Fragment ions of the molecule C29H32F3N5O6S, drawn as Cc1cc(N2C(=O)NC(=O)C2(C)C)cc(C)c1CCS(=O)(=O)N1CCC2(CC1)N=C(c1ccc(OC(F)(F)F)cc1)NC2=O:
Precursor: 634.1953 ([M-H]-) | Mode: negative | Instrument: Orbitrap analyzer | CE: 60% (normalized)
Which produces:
63.962[8](O2S-) 64.970[3](HO2S-) 84.990[15](CF3O-) 255.038[11] 257.129[4] 268.046[3] 269.053[28] 269.089[2] 273.124[11] 310.080[6] 312.095[100]
